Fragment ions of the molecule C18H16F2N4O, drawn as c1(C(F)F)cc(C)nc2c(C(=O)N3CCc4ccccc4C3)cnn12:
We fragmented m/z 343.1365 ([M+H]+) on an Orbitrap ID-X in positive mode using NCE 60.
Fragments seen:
weak [≤ 5 %]:
78.034 155.042 182.053
medium [5–30 %]:
71.029 93.008 98.040 162.046 190.041 200.063
strong [> 30 %]:
210.048 228.058
